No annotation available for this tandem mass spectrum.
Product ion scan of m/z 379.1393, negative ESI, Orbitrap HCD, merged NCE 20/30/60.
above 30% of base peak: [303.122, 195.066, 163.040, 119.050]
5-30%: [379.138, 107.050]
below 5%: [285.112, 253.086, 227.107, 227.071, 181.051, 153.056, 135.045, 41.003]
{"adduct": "[M-H]-", "precursor_ion": "C19H23O8-", "formula": "C19H24O8", "rdbe": "8", "class": "Benzoic acids and derivatives", "groups": "ester; ketone; phenol; alcohol; methoxy; benzene ring", "smiles": "COC(=O)c1c(C)cc(OC2=C(C)C(=O)C(O)C(C)(OC)C2O)c(C)c1O"}
